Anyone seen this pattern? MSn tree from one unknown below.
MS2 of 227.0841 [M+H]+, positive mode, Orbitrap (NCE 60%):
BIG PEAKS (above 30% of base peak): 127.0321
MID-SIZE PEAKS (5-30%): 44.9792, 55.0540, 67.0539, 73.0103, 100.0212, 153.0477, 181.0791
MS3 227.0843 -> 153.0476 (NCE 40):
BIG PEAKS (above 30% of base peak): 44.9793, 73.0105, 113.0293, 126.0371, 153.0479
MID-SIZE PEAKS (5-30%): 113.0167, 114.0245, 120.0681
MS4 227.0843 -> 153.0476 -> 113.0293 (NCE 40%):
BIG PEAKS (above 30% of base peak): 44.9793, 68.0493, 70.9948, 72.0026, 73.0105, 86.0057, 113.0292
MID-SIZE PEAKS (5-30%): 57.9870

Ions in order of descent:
C10H15N2O2S+ -(C3H6O2)-> C7H9N2S+ -(C2H2N)-> C5H7NS+
- Chemical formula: C10H14N2O2S
- Proposed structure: Cc1csc(N2CCC(C(=O)O)CC2)n1
